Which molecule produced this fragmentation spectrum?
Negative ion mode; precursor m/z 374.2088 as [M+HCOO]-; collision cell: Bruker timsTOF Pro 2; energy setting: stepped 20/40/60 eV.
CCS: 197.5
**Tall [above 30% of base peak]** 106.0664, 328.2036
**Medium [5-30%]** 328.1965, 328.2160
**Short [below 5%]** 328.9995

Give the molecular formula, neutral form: C19H27N3O2. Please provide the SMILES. CCC1CC1C(=O)N1CCC(NC(=O)Cc2cncc(C)c2)CC1. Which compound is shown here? rac-N-{1-[(1R,2R)-2-ethylcyclopropanecarbonyl]piperidin-4-yl}-2-(5-methylpyridin-3-yl)acetamide.
